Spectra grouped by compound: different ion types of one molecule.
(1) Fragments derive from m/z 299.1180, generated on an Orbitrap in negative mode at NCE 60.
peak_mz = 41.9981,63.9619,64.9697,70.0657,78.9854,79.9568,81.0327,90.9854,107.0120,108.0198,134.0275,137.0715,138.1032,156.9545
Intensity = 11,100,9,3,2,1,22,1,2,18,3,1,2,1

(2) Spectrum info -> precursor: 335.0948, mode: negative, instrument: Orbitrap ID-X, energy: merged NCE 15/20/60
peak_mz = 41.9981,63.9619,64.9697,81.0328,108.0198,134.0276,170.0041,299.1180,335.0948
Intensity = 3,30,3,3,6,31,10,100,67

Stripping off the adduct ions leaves 300.1253 from 299.1180 as [M-H]-, 300.1254 from 335.0948 as [M+Cl]-.
Give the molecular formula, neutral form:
C12H20N4O3S
Annotate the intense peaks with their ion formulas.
from the [M+Cl]- precursor, 299.1180 C12H19N4O3S-, 134.0276 C4H8NO2S-, 108.0198 C4H2N3O-, 64.9697 HO2S-, 63.9619 O2S-
2D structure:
CC(C)(C)n1cc(NC(=O)N2CCS(=O)(=O)CC2)cn1
